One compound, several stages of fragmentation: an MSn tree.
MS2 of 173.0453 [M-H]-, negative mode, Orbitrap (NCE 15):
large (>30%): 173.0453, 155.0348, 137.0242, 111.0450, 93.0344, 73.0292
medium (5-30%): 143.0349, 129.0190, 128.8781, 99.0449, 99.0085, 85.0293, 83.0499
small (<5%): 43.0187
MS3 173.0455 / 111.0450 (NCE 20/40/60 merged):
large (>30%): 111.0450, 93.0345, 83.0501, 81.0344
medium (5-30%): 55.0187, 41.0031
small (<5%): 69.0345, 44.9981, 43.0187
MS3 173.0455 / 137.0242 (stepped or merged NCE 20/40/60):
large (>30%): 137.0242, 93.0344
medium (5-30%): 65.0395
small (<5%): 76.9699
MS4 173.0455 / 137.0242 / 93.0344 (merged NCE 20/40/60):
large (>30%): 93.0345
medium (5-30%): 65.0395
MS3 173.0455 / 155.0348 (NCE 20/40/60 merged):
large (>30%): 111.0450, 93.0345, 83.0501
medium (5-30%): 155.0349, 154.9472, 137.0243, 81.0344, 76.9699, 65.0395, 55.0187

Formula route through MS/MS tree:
C7H9O5-, minus CH2O3 gives C6H7O2-
C7H9O5-, minus H4O2 gives C7H5O3-, minus CO2 gives C6H5O-
C7H9O5-, minus H2O gives C7H7O4-
- MolecularFormula: C7H10O5
- Into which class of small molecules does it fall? Organic oxygen compounds > Organooxygen compounds > Alcohols and polyols
- Compound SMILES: O=C(O)C1=CC(O)C(O)C(O)C1
- Best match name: shikimic acid
